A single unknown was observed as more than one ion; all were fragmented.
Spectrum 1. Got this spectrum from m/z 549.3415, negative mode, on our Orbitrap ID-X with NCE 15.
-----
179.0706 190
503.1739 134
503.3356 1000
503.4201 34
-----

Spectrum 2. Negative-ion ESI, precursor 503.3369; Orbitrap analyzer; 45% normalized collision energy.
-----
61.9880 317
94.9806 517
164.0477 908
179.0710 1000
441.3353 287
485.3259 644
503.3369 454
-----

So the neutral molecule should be 504.3433 from 549.3415 as [M+HCOO]-, 504.3442 from 503.3369 as [M-H]-.
Which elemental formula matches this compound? C30H48O6. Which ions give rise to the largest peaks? from the [M-H]- precursor, 485.3259 C30H45O5-, 441.3353 C29H45O3-. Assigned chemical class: Prenol lipids / Triterpenoids. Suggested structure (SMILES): CC1CCC2(C(=O)O)CCC3(C)C(=CCC4C5(C)CC(O)C(O)C(C)(CO)C5CCC43C)C2C1(C)O. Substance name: Myrianthic acid.
